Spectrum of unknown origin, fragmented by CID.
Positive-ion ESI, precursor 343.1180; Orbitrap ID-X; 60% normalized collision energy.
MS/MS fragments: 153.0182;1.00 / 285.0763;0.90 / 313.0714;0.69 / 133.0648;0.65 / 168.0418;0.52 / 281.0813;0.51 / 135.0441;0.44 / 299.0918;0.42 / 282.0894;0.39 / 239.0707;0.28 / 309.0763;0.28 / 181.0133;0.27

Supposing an [M+H]+ ion, M works out to 343.1180 - 1.0073 = 342.1107 Da.
Q: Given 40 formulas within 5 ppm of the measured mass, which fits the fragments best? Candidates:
C12H18N6O4S -0.9 ppm, 96%
C19H18O6 +1.1 ppm, 96%
C17H20F2O3S +1.8 ppm, 96%
C7H18F4N6O3S +2.9 ppm, 91%
Result: C19H18O6 (+1.1 ppm, RDBE 11). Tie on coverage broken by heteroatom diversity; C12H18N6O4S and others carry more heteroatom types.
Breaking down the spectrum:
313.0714 C17H13O6+, loss of C2H6
299.0918 C17H15O5+, loss of C2H4O
285.0763 C16H13O5+, loss of C3H6O
281.0813 C17H13O4+, loss of C2H6O2
153.0182 C7H5O4+, loss of C12H14O2; flavonoid A-ring RDA ion (1,3A+)
State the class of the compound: Phenylpropanoids and polyketides > Flavonoids > O-methylated flavonoids
The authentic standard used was Scutellarein tetramethyl ether, C19H18O6, SMILES COc1ccc(-c2cc(=O)c3c(OC)c(OC)c(OC)cc3o2)cc1.
